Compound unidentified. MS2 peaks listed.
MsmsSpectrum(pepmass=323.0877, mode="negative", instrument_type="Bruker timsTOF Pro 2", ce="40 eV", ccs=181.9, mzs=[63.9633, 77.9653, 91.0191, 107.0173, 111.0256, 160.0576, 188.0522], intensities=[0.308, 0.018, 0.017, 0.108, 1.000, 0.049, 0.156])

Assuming [M-H]-, what neutral mass results? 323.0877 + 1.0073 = 324.0950 Da.
Elemental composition C15H17FN2O3S (+1.8 ppm, RDBE 8), picked from 73 formulas within 10 ppm.
Formulas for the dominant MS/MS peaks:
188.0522 C11H7FNO-, loss of C4H9NO2S
160.0576 C10H7FN-, loss of C5H9NO3S
111.0256 C6H4FO-, loss of C9H12N2O2S
107.0173 C3H7O2S-, loss of C12H9FN2O
63.9633 O2S-, loss of C15H16FN2O
Interpreted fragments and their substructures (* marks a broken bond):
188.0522 *c1ccc(Oc2cccc(F)c2)nc1
111.0256 *Oc1cccc(F)c1
107.0173 *S(=O)(=O)CCC
Compound: CCCS(=O)(=O)NCc1ccc(Oc2cccc(F)c2)nc1; Formula: C15H17FN2O3S
